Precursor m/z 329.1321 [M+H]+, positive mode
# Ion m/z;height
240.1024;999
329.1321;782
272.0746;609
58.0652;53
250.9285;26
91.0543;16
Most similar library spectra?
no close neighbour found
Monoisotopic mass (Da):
328.1245
Possible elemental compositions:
C18H17F5 (-0.7 ppm), C18H20N2O2S (+0.8 ppm), C17H22ClFO3 (+2.1 ppm), C15H21FN2O3S (-2.6 ppm); 30 CHNOPSFCl formulas within 5 ppm
Which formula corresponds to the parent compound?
C18H20N2O2S
Precursor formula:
C18H21N2O2S+
Peak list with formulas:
272.0746 C15H14NO2S+, 240.1024 C15H14NO2+, 58.0652 C3H8N+
Translate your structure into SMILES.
COc1ccc2nc3ccc(OC)cc3c(SCCCN)c2c1
MS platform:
Orbitrap ID-X
Collision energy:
NCE 15
